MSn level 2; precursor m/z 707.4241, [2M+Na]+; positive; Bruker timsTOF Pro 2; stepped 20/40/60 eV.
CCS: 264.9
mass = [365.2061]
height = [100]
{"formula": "C18H26N6O", "fragments": "365.2061 C18H26N6NaO+"}
